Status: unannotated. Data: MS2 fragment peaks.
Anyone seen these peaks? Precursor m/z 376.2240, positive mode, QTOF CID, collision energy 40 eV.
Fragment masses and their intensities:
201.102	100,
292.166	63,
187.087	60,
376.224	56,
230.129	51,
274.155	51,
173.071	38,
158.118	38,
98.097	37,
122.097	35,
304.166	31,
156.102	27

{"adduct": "[M+H]+", "formula": "C20H29N3O4", "smiles": "O=c1[nH]c2ccccc2n1C1CCN(CC(O)COC2CCOCC2)CC1"}
